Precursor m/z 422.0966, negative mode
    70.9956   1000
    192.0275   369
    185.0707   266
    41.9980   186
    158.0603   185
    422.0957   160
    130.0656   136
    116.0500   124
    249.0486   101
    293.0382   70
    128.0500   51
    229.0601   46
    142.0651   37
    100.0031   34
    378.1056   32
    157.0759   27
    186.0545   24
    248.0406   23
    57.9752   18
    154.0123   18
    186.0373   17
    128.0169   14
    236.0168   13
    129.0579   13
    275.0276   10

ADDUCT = [M-H]-
FORMULA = C22H18FN3O3S
PRECURSOR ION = C22H17FN3O3S-
GROUPS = carboxylic acid; amide; benzene ring; indole; thiazole; aryl fluoride
SMILES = Cc1nc(-c2ccccc2F)sc1C(=O)NC(Cc1c[nH]c2ccccc12)C(=O)O
INSTRUMENT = Orbitrap ID-X, MSn scans merged into one pseudo-MS2
COLLISION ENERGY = stepped or merged NCE 20/30/40/60
